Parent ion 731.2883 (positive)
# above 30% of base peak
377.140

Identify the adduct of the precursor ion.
[2M+Na]+
What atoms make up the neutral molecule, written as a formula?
C19H19FN4O2
Structure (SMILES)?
CC(=O)N(C)c1ccccc1NCc1nc(-c2ccc(F)c(C)c2)no1
Which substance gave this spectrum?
N-[2-({[3-(4-fluoro-3-methylphenyl)-1,2,4-oxadiazol-5-yl]methyl}amino)phenyl]-N-methylacetamide
Instrument:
Bruker timsTOF Pro 2
Energy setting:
40 eV
Collision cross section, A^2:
240.6
